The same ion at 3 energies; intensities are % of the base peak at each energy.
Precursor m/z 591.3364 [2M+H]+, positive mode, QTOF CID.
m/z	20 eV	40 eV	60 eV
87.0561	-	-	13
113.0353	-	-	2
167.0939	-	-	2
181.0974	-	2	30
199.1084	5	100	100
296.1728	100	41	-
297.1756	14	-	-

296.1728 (C13H22N5O3+) rules the low-energy spectrum, and 199.1084 (C9H15N2O3+) rules the high-energy one.
{"formula": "C13H21N5O3", "smiles": "CCc1nncn1CCNC(=O)NC1CCC(C(=O)O)C1"}
